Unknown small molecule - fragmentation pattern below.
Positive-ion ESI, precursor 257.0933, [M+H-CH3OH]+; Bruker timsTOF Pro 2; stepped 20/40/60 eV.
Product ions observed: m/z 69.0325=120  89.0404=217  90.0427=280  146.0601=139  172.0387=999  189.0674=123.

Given [M+H-CH3OH]+, one obtains M = 257.0933 + 31.0189 = 288.1122 Da.
Only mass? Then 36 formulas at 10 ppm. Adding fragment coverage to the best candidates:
C8H16N8O2S +1.9 ppm, 100%
C15H16N2O4 +4.3 ppm, 100%
C10H17ClN6O2 +7.2 ppm, 100%
C9H17N6O3P +7.9 ppm, 100%
Equal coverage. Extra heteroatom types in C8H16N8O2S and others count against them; C15H16N2O4 stands (+4.3 ppm, RDBE 9).
Consistent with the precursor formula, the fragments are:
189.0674 C10H9N2O2+, loss of C4H4O
172.0387 C10H6NO2+, loss of C4H7NO
146.0601 C9H8NO+, loss of C5H5NO2
89.0404 C7H5+, loss of C7H8N2O3
69.0325 C4H5O+, loss of C10H8N2O2
Q: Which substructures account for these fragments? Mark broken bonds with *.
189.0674 *NC(=O)c1ccc(-c2cnco2)cc1
172.0387 *C(=O)c1ccc(-c2cnco2)cc1
146.0601 *c1ccc(-c2cnco2)cc1
69.0325 *C(=O)CC(*)C
Answer: methyl 3-{[4-(1,3-oxazol-5-yl)phenyl]formamido}butanoate; C15H16N2O4; COC(=O)CC(C)NC(=O)c1ccc(-c2cnco2)cc1
